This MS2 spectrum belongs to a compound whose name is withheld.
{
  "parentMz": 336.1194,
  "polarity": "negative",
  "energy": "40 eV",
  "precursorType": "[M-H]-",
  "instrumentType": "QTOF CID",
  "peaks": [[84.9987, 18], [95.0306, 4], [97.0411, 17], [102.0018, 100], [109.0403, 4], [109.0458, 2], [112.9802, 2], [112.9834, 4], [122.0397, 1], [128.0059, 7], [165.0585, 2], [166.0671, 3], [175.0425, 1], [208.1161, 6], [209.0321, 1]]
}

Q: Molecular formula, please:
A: C16H20FN3O2S
Q: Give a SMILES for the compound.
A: Cc1noc(CSCC(=O)NC(c2ccc(F)cc2)C(C)C)n1
